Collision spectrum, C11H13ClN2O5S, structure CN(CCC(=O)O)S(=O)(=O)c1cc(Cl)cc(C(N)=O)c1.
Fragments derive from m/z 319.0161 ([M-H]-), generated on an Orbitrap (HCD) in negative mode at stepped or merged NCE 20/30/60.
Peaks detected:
STRONG [30-100%]	246.994, 319.016
MEDIUM [5-30%]	41.998, 140.027, 203.989
WEAK [0-5%]	64.970, 93.996
